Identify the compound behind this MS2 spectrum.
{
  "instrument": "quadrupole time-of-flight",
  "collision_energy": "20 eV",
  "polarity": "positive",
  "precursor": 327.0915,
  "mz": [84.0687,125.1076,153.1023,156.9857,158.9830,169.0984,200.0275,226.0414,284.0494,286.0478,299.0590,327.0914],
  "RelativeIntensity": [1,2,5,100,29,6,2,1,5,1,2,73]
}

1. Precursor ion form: [M+H]+
2. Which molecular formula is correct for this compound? C15H16ClFN2O3
3. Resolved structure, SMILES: O=C1OCCC1N1CCN(C(=O)c2ccc(F)cc2Cl)CC1
